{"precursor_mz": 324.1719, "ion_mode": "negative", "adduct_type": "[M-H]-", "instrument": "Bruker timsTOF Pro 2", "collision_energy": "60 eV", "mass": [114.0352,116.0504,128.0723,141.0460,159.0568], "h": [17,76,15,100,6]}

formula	C19H23N3O2
precursor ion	C19H22N3O2-
smiles	O=C(NCC1CC1)C1(NC(=O)c2cccc3cc[nH]c23)CCCC1
